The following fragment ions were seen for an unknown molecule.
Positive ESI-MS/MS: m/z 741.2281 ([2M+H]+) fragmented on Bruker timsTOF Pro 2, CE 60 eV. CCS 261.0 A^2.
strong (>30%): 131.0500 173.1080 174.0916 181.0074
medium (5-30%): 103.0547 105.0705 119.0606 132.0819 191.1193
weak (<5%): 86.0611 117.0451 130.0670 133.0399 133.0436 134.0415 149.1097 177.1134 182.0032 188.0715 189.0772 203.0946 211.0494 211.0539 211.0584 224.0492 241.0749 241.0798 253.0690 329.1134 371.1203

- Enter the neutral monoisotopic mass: 370.1100
- Formula, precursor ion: C36H37N8O6S2+
- Assign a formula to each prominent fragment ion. 174.0916 C11H12NO+, 173.1080 C11H13N2+, 131.0500 C9H7O+
- formula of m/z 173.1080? C11H13N2+
- Which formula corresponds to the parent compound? C18H18N4O3S
- What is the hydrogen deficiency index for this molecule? 12
- Which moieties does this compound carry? lactam, sulfonamide, benzene ring, pyridine
- Give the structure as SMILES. O=C1CC(c2ccccc2)N(S(=O)(=O)c2c[nH]c3ncccc23)CCN1
